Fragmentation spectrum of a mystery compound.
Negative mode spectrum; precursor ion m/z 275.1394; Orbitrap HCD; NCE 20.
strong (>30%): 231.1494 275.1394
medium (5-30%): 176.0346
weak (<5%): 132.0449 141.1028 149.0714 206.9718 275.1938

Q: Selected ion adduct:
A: [M-H]-
Q: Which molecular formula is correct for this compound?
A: C15H20N2O3
Q: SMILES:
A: CC1(C)CCCN1C(=O)NCc1cccc(C(=O)O)c1
